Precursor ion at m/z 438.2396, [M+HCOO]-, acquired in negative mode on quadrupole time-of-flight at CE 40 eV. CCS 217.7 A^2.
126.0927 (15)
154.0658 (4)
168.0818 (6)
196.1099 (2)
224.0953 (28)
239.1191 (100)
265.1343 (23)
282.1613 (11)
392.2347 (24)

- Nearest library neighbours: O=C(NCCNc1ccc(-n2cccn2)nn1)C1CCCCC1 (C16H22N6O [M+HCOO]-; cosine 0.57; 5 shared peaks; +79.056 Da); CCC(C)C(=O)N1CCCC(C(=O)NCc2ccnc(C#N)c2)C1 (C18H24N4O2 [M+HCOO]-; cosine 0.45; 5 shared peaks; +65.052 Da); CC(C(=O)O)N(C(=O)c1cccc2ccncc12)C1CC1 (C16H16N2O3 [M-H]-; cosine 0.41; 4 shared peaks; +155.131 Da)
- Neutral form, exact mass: 393.2416
- Write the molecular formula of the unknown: C24H31N3O2
- What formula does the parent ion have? C25H32N3O4-
- Which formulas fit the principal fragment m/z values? 392.2347 C24H30N3O2-; 282.1613 C17H20N3O-; 265.1343 C17H17N2O-; 239.1191 C15H15N2O-; 126.0927 C7H12NO-
- What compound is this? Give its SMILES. CC(CC(=O)NC(C)c1ccc(-c2ccncc2)cc1)NC(=O)C1CCCCC1
